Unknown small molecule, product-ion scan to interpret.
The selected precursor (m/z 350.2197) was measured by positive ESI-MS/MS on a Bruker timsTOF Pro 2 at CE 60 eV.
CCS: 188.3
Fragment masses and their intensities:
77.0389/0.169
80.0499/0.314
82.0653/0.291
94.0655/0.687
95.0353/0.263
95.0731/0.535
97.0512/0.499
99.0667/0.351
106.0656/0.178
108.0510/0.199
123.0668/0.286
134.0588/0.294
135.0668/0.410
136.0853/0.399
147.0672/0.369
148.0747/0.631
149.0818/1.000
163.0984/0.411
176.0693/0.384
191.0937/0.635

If [M+H]+ is correct, the neutral compound is 350.2197 - 1.0073 = 349.2124 Da.
Exam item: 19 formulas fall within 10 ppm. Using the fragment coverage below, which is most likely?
C17H27N5O3 +3.0 ppm, 76%
C15H24FN9 -4.1 ppm, 73%
C12H25F2N9O -7.4 ppm, 59%
Anyone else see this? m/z 191.0937 fits C9H11N4O+ from C17H27N5O3 but nothing from C15H24FN9.
Since C17H27N5O3 explains more fragment intensity than any rival, it was chosen (+3.0 ppm, RDBE 7).
Fragment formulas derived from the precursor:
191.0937 C9H11N4O+, loss of C8H17NO2
163.0984 C8H11N4+, loss of C9H17NO3
149.0818 C7H9N4+, loss of C10H19NO3
148.0747 C9H10NO+, loss of C8H18N4O2
147.0672 C7H7N4+, loss of C10H21NO3
135.0668 C6H7N4+, loss of C11H21NO3
97.0512 C3H5N4+, loss of C14H23NO3
95.0731 C6H9N+, loss of C11H19N4O3
94.0655 C6H8N+, loss of C11H20N4O3
Give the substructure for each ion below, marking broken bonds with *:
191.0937 *C(=O)C1=C(C)N(C)c2ncnn2C1C
163.0984 *C1=C(C)N(C)c2ncnn2C1C
97.0512 *N(C)c1ncnn1*
Correct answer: CC1=C(C(=O)NC(C)CCC(=O)OC(C)C)C(C)n2ncnc2N1C with formula C17H27N5O3
Heads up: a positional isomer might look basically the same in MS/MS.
